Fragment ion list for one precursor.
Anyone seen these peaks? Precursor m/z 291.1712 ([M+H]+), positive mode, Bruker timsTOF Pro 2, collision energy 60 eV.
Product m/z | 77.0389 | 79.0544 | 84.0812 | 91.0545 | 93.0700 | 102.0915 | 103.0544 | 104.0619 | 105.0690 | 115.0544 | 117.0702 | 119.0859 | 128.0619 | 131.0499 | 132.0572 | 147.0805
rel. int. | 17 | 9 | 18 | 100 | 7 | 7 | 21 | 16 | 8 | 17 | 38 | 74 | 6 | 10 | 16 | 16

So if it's [M+H]+, the molecule itself is 291.1712 - 1.0073 = 290.1639 Da.
Of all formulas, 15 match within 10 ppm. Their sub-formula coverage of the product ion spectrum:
C16H22N2O3 +3.0 ppm, 98%
C14H19FN6 -5.5 ppm, 85%
C9H19FN8O2 +8.4 ppm, 75%
C11H20F2N6O -9.5 ppm, 71%
Unlike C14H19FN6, C16H22N2O3 can explain m/z 131.0499, namely as C9H7O+.
The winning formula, C16H22N2O3, shows a +3.0 ppm deviation and RDBE 7.
Observed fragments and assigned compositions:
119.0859 C9H11+, loss of C7H12N2O3
117.0702 C9H9+, loss of C7H14N2O3
115.0544 C9H7+, loss of C7H16N2O3
103.0544 C8H7+, loss of C8H16N2O3
91.0545 C7H7+, loss of C9H16N2O3; benzyl/tropylium
84.0812 C5H10N+, loss of C11H13NO3
77.0389 C6H5+, loss of C10H18N2O3; phenyl
Interpreted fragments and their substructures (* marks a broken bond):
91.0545 *c1cccc(C)c1*
84.0812 *CC1CCCN1*
With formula C16H22N2O3, the structure that explains the spectrum is Cc1cccc2c1OCCC2NC(=O)N1CCCC1CO.
